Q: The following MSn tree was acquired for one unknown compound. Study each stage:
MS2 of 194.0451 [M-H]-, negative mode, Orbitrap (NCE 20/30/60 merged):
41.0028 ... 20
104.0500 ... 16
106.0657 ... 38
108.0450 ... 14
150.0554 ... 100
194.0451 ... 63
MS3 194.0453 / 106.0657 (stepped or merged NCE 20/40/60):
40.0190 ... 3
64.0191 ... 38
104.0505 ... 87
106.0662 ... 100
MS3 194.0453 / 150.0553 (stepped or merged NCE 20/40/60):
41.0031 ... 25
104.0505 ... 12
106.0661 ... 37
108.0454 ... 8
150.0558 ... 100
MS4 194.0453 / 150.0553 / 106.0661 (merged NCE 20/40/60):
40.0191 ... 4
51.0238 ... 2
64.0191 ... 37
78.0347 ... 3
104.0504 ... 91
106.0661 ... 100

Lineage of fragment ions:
C9H8NO4-, minus C2O4 gives C7H8N-
C9H8NO4-, minus CO2 gives C8H8NO2-, minus CO2 gives C7H8N-
Molecular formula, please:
C9H9NO4
Structure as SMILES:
O=C(O)c1c(O)cc(=O)n2c1CCC2
